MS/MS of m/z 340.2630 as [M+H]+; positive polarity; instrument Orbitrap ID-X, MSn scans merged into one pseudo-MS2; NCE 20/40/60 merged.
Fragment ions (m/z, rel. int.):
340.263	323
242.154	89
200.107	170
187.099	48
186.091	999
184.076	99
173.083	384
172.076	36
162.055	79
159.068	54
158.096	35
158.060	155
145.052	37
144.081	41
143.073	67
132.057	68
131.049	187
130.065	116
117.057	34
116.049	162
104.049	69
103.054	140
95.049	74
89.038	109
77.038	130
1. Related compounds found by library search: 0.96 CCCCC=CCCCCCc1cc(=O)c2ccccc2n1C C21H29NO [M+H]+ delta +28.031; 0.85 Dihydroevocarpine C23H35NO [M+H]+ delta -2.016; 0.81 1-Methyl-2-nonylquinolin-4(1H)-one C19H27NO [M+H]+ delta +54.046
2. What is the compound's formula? C23H33NO
3. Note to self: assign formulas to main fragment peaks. 200.107 C13H14NO+, 186.091 C12H12NO+, 173.083 C11H11NO+
4. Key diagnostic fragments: 77.038 = phenyl
5. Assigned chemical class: Quinolines and derivatives
6. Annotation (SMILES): C(CC=CCCCC)CCCCCc1cc(=O)c2ccccc2n1C
7. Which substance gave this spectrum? Evocarpine
8. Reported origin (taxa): Tetradium ruticarpum
